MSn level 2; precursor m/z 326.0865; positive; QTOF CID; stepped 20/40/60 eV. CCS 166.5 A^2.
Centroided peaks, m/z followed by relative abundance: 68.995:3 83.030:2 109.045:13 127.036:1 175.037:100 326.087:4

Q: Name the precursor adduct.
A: [M+H]+
Q: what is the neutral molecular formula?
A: C13H10F3N5O2
Q: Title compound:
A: 7-methyl-3-{[4-(trifluoromethoxy)phenyl]methyl}-3H,4H,7H-pyrazolo[3,4-d][1,2,3]triazin-4-one
Q: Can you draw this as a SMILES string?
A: Cn1ncc2c(=O)n(Cc3ccc(OC(F)(F)F)cc3)nnc21
